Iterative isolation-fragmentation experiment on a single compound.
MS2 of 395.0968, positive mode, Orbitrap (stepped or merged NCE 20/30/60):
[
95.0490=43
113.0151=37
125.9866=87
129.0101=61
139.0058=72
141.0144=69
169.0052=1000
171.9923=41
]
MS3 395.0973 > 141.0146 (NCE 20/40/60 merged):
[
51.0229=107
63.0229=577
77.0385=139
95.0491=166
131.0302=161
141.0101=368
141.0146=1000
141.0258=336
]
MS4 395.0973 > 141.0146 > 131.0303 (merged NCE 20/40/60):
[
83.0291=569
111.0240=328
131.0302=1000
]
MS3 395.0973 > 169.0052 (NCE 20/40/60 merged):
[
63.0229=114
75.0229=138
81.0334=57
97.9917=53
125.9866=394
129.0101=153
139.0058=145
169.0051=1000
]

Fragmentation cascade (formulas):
C19H18ClF2N2O3+ -(C12H15ClN2O2)-> C7H3F2O+
C19H18ClF2N2O3+ -(C11H12F2N2O)-> C8H6ClO2+
Adduct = [M+H]+
Formula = C19H17ClF2N2O3
Smiles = COc1ccc(Cl)cc1C(=O)N1CCN(C(=O)c2ccc(F)cc2F)CC1
